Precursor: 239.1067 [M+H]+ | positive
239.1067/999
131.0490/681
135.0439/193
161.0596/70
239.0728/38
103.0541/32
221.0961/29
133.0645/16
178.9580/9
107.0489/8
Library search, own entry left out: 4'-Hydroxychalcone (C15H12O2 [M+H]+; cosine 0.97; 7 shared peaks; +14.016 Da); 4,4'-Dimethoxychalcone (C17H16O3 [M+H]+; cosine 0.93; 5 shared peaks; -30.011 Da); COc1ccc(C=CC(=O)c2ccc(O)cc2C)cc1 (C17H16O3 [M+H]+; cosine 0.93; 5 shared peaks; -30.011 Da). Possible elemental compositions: C16H14O2 (+0.2 ppm), C7H16FN4O2P (-0.3 ppm), C13H15FO3 (-4.6 ppm); 10 CHNOPSFCl formulas within 5 ppm. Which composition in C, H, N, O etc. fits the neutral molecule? C16H14O2. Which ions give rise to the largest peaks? 161.0596 C10H9O2+; 135.0439 C8H7O2+; 131.0490 C9H7O+. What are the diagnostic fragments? 135.0439 = methylenedioxybenzyl or methoxybenzoyl. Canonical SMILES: C(=Cc1ccccc1)C(=O)c1ccc(OC)cc1. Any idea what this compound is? 4'-Methoxychalcone. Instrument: Orbitrap ID-X. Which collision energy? 20% (normalized).
